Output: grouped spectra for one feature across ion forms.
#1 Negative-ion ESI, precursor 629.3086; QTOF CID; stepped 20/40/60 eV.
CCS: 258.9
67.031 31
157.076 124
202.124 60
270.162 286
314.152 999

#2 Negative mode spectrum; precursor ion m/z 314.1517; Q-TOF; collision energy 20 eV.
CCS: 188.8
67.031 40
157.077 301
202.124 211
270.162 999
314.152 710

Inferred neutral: 315.1579 from 629.3086 as [2M-H]-, 315.1590 from 314.1517 as [M-H]-
formula	C17H21N3O3
fragments	from the [2M-H]- precursor, 314.152 C17H20N3O3-; 270.162 C16H20N3O-; 202.124 C13H16NO-; 157.076 C10H9N2-; 67.031 C3H3N2-
smiles	CC(C)CC(NC(=O)c1ccc(Cn2ccnc2)cc1)C(=O)O
